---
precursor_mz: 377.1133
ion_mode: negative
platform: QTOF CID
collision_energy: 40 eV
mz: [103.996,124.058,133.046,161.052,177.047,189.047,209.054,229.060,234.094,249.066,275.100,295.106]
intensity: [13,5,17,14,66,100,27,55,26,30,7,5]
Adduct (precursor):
[M-H]-
MolecularFormula:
C16H18F4N2O4
Compound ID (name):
3-({3-fluoro-2-methyl-5-[(2,2,2-trifluoroethyl)carbamoyl]phenyl}carbamoyl)-2,2-dimethylpropanoic acid
Elucidated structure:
Cc1c(F)cc(C(=O)NCC(F)(F)F)cc1NC(=O)CC(C)(C)C(=O)O
